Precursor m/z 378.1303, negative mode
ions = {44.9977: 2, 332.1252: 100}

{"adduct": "[M+HCOO]-", "formula": "C16H19N3O5", "precursor_ion": "C17H20N3O7-", "fragments": "332.1252 C16H18N3O5-", "smiles": "O=C(NC1C2CN(C(=O)c3coc(=O)[nH]3)CC21)C1CC2CCC1O2", "instrument": "Orbitrap ID-X", "collision_energy": "15% (normalized)"}
